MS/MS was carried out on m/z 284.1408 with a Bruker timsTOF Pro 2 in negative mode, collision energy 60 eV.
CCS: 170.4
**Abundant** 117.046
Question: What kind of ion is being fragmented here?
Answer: [M-H]-
Question: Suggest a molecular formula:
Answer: C16H19N3O2
Question: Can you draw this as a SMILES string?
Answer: O=C(NC1C2CCC(C2)C1CO)c1nc2ccccc2[nH]1
